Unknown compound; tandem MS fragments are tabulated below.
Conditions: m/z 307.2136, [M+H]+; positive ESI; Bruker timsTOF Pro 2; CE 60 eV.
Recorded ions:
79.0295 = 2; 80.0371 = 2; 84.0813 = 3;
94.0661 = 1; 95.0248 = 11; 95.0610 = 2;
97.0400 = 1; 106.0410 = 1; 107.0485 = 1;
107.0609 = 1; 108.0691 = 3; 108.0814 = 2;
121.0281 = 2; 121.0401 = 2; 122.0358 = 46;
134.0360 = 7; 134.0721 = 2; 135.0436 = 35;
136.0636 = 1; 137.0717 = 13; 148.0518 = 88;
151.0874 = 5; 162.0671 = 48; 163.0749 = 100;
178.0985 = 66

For [M+H]+ the neutral molecule weighs 307.2136 - 1.0073 = 306.2063.
Entry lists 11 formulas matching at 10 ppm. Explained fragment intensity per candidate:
C9H26N10S +0.2 ppm, 3%
C16H26N4O2 +2.4 ppm, 99%
C11H27ClN8 +5.2 ppm, 43%
C9H23FN10O +7.5 ppm, 34%
Scoring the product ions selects C16H26N4O2 (mass error +2.4 ppm, RDBE 6).
The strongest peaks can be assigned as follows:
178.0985 C9H12N3O+, loss of C7H15NO
162.0671 C8H8N3O+, loss of C8H19NO
148.0518 C7H6N3O+, loss of C9H21NO
137.0717 C7H9N2O+, loss of C9H18N2O
122.0358 C5H4N3O+, loss of C11H23NO
Substructures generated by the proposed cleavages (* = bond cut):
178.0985 *C(=O)Nc1cnc(C(C)(C)C)nc1
122.0358 *C(=O)Nc1cnc(*)nc1
The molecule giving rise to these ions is CCOCC1CCN(C(=O)Nc2cnc(C(C)(C)C)nc2)C1 (C16H26N4O2).
Heads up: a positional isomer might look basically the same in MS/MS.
